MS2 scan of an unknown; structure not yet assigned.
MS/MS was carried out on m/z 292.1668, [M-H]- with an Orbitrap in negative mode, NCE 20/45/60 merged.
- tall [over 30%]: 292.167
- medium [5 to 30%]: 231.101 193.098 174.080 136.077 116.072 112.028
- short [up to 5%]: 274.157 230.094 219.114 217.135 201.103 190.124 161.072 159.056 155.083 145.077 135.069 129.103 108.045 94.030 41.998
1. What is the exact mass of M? 293.1739
2. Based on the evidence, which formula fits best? C15H23N3O3
3. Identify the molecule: (2S)-N,3-dimethyl-2-{[2-oxo-6-(propan-2-yl)-1,2-dihydropyridin-3-yl]formamido}butanamide
4. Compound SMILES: CNC(=O)C(NC(=O)c1ccc(C(C)C)[nH]c1=O)C(C)C
